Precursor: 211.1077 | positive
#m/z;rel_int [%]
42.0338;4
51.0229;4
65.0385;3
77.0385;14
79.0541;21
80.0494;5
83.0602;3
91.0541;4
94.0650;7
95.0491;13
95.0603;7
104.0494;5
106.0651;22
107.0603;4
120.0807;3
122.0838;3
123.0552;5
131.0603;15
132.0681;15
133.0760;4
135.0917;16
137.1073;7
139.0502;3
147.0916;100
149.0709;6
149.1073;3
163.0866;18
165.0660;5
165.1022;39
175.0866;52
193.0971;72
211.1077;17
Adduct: [M+H]+
Formula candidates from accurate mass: C10H14N2O3 (-0.1 ppm), C8H16F2N2S (+0.9 ppm), C5H15ClN6O (+4.0 ppm)
So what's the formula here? C10H14N2O3
For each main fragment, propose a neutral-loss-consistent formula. 193.0971 C10H13N2O2+, 175.0866 C10H11N2O+, 165.1022 C9H13N2O+, 163.0866 C9H11N2O+, 147.0916 C9H11N2+, 135.0917 C8H11N2+, 132.0681 C8H8N2+, 106.0651 C7H8N+
Which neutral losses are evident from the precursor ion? H2O (water) to 193.0971, H4O2 (two waters) to 175.0866, CH2O2 (formic acid (or H2O + CO)) to 165.1022
What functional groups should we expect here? carboxylic acid, pyrazole
Structure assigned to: 1-methyl-3-(oxan-4-yl)-1H-pyrazole-4-carboxylic acid
Molecular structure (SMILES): c1c(C(=O)O)c(C2CCOCC2)nn1C
MS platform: Orbitrap ID-X, MSn scans merged into one pseudo-MS2
CE: NCE 20/30/40/60 merged
